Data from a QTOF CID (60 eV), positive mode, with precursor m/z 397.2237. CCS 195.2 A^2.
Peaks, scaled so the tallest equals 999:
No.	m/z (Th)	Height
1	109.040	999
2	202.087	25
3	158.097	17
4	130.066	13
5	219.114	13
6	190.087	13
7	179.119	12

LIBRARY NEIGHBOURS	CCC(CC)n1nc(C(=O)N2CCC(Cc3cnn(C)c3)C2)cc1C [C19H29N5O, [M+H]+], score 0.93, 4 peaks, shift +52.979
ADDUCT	[M+H]+
CANDIDATE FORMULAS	C22H28N4O3 (+0.7 ppm), C15H28N10OS (-1.0 ppm), C19H38Cl2N2S (+7.9 ppm), C27H28N2O (-9.4 ppm); 62 CHNOPSFCl formulas within 10 ppm
FORMULA	C22H28N4O3
GROUPS	amide, carbamate, benzene ring, pyrazole
SMILES	CCC(CC)n1nc(C(=O)N2CCc3c(cccc3N3CCOC3=O)C2)cc1C
